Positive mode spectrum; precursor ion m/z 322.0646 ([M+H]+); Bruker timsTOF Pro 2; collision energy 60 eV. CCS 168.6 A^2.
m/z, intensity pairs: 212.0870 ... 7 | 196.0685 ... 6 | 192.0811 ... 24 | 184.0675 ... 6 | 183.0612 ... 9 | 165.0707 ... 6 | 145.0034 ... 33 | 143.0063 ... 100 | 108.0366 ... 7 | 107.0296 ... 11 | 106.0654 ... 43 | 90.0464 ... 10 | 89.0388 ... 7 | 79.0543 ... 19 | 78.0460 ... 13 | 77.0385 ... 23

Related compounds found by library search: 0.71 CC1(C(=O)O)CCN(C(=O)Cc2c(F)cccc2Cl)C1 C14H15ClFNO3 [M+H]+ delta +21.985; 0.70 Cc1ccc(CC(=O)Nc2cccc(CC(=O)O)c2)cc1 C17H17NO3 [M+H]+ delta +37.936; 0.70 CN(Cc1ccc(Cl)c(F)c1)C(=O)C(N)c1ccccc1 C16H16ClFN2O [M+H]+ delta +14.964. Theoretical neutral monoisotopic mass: 321.0568. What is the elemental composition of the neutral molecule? C16H13ClFNO3. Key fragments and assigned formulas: 212.0870 C14H11FN+, 143.0063 C7H5ClF+, 107.0296 C7H4F+, 106.0654 C7H8N+, 90.0464 C7H6+, 79.0543 C6H7+, 78.0460 C6H6+, 77.0385 C6H5+. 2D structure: c1cc(CC(=O)O)cc(NC(=O)Cc2c(F)cccc2Cl)c1.
